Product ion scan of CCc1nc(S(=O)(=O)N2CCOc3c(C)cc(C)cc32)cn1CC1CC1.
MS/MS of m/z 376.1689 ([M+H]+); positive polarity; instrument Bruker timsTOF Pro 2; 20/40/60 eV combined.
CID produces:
- above 30% of base peak: 148.0765 163.1002
- 5-30%: 162.0922 376.1693
- below 5%: 120.0811 121.0669 134.0970 215.0859
CCS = 185.3
